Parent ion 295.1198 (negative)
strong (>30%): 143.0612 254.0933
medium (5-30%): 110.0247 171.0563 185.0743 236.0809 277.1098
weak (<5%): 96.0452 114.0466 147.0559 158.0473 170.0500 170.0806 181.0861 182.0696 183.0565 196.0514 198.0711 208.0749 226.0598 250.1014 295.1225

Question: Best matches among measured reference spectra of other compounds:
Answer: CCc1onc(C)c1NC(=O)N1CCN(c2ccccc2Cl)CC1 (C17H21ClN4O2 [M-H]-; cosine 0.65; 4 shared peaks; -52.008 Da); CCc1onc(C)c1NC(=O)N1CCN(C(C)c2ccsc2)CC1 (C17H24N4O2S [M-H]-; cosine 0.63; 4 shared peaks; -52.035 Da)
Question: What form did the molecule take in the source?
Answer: [M-H]-
Question: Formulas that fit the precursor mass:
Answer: C16H16N4O2 (-0.8 ppm), C13H25FO2S2 (-3.1 ppm), C15H20O6 (+3.7 ppm), C11H19F3N4S (-4.0 ppm), C16H21FO2S (+8.3 ppm); 29 CHNOPSFCl formulas within 10 ppm
Question: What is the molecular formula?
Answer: C16H16N4O2
Question: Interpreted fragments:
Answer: 277.1098 C16H13N4O-; 254.0933 C14H12N3O2-; 236.0809 C14H10N3O-; 183.0565 C11H7N2O-; 181.0861 C8H11N3O2-; 171.0563 C10H7N2O-; 143.0612 C9H7N2-; 110.0247 C5H4NO2-
Question: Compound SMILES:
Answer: N#CCC1(O)CCN(C(=O)c2c[nH]nc2-c2ccccc2)C1
Question: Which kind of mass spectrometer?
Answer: Bruker timsTOF Pro 2
Question: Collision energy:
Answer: 40 eV
Question: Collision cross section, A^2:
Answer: 179.7
